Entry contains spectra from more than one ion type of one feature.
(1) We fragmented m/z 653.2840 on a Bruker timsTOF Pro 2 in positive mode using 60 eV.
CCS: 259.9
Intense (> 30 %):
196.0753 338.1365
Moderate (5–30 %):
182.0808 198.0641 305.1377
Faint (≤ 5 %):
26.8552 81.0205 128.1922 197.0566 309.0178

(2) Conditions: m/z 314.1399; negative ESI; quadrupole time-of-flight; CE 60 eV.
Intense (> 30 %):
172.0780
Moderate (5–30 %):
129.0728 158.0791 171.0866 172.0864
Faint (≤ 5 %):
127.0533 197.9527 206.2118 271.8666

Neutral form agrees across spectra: 315.1474 from 653.2840 as [2M+Na]+; 315.1472 from 314.1399 as [M-H]-.
Assigned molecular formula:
C18H21NO4
Assign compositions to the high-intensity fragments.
from the [2M+Na]+ precursor, 338.1365 C18H21NNaO4+, 197.0566 C11H10NaO2+, 196.0753 C13H10NO+, 182.0808 C9H12NO3+
Structure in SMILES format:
O=C(O)CC1(NC(=O)C2C3Cc4ccccc4C32)CCOCC1
Name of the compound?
2-(4-{1H,1aH,6H,6aH-cyclopropa[a]indene-1-amido}oxan-4-yl)acetic acid
